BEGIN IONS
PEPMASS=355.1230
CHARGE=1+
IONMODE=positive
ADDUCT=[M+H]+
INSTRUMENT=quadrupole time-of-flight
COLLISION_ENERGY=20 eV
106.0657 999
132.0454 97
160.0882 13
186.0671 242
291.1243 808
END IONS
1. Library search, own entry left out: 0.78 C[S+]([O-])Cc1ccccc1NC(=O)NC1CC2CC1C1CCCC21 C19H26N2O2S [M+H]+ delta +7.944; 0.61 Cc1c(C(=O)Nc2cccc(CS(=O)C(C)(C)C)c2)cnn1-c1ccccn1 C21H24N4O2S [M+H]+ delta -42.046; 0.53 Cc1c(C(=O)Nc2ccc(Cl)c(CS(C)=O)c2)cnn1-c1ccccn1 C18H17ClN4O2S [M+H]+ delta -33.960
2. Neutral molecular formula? C18H18N4O2S
3. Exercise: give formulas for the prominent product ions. 291.1243 C17H15N4O+; 186.0671 C10H8N3O+; 132.0454 C8H6NO+; 106.0657 C7H8N+
4. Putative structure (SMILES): Cc1c(C(=O)Nc2ccccc2CS(C)=O)cnn1-c1ccccn1
